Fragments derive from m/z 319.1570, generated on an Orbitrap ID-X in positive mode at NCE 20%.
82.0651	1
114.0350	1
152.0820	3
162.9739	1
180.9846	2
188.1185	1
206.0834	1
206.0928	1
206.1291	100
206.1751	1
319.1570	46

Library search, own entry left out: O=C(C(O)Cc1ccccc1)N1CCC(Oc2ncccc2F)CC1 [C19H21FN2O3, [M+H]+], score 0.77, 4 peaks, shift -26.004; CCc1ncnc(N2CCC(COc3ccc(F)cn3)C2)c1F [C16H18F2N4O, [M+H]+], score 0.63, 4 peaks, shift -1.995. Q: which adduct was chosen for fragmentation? [M+H]+. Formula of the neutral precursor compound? C16H19FN4O2. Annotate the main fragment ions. 206.1291 C11H16N3O+; 152.0820 C7H10N3O+. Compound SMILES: Cc1cc(N2CCC(Oc3ncccc3F)CC2)nc(CO)n1. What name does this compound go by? (4-{4-[(3-fluoropyridin-2-yl)oxy]piperidin-1-yl}-6-methylpyrimidin-2-yl)methanol.
